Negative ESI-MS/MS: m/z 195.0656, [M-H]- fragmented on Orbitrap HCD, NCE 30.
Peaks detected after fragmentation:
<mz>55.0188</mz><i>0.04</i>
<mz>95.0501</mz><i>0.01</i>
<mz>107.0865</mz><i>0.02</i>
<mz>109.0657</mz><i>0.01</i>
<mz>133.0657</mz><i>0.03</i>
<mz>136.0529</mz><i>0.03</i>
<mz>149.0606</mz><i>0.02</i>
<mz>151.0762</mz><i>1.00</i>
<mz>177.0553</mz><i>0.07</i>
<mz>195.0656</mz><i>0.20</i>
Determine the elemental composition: C10H12O4. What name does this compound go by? 2,4-dihydroxy-3,5,6-trimethylbenzoic acid. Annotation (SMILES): Cc1c(C)c(C(=O)O)c(O)c(C)c1O. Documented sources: Umbelopsis ramanniana, Aspergillus nidulans.
